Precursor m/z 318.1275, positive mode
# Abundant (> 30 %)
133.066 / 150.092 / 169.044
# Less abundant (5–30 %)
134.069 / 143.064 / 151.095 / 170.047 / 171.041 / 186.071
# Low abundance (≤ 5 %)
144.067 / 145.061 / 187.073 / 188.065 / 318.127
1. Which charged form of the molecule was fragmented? [M+H]+
2. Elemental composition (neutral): C16H19N3O2S
3. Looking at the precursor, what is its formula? C16H20N3O2S+
4. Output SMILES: CCCc1csc(NC(=O)NC2c3ccccc3CC2O)n1
5. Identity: 1-[(1S,2R)-2-hydroxy-2,3-dihydro-1H-inden-1-yl]-3-(4-propyl-1,3-thiazol-2-yl)urea
6. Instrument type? Bruker timsTOF Pro 2
7. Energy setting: 20 eV
8. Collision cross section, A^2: 174.3
